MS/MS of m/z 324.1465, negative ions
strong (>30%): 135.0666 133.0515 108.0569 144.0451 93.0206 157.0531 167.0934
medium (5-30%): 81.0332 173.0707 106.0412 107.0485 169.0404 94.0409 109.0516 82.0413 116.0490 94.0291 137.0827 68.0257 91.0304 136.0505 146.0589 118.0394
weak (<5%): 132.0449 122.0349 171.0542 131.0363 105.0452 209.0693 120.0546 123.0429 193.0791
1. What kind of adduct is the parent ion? [M-H]-
2. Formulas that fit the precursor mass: C17H19N5O2 (-0.3 ppm), C12H20ClN9 (+2.3 ppm), C11H21F2N5O4 (-7.3 ppm), C9H24ClN9S (-8.0 ppm); 28 CHNOPSFCl formulas within 10 ppm
3. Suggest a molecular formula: C17H19N5O2
4. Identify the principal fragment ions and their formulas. 144.0451 C9H6NO-; 133.0515 C6H5N4-; 109.0516 C4H5N4-; 108.0569 C5H6N3-; 106.0412 C5H4N3-; 94.0409 C4H4N3-; 93.0206 C3HN4-; 82.0413 C3H4N3-
5. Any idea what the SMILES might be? COC1CC(c2ncn[nH]2)N(Cc2cc3ccccc3[nH]c2=O)C1
6. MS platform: Bruker timsTOF Pro 2
7. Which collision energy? 60 eV
8. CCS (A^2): 177.7
